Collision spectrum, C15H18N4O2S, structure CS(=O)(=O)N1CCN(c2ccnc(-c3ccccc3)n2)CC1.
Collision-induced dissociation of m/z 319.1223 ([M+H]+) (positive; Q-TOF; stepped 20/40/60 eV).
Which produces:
STRONG (> 30 %):
319.124
MEDIUM (5–30 %):
156.069 / 185.095 / 198.104 / 212.119 / 184.088 / 239.130 / 155.061
CCS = 171.5
